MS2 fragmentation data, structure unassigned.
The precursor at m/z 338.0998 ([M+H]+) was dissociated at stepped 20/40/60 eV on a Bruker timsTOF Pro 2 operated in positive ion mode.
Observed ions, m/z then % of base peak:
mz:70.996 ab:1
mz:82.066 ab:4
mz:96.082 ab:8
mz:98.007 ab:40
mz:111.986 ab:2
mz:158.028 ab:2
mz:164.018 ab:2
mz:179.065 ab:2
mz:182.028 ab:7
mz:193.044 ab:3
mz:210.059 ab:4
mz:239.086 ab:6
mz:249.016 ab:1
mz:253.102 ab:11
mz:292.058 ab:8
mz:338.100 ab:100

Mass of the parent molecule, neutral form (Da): 337.0919. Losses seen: C2H6O (ethanol) to 292.058. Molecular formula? C15H19N3O2S2. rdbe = 8. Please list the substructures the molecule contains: ester, tertiary amine, piperidine, thiazole. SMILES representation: CCOC(=O)c1csc(C2CCN(Cc3cncs3)CC2)n1.
